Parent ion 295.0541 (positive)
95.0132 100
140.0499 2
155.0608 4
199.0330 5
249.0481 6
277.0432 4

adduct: [M+H]+
neutral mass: 294.0463
formula: C16H10N2O2S
fragments: 277.0432 C16H9N2OS+, 249.0481 C15H9N2S+, 199.0330 C11H7N2S+, 95.0132 C5H3O2+
neutral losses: H2O (water) to 277.0432
smiles: N#Cc1cc(-c2ccccc2)sc1NC(=O)c1ccco1
instrument: Bruker timsTOF Pro 2
collision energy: 40 eV
ccs: 166.6
